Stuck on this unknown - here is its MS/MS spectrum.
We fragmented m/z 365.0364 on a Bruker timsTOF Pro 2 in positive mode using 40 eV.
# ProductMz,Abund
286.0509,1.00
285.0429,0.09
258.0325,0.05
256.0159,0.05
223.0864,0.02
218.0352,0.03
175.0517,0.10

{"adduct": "[M+H]+", "neutral_mass": "364.0285", "precursor_ion": "C16H14ClN2O4S+", "formula": "C16H13ClN2O4S", "smiles": "CS(=O)(=O)Cc1nc2ccc(Oc3ccc(Cl)cc3)cc2c(=O)[nH]1"}
